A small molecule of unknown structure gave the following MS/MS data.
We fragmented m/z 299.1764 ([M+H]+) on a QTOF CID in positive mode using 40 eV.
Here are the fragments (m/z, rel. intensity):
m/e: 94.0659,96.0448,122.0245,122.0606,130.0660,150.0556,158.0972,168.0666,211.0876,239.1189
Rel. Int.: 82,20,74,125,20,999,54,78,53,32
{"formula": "C18H22N2O2", "smiles": "Cc1cccc(C(C)C)c1NC(=O)c1coc(C2CCC2)n1"}
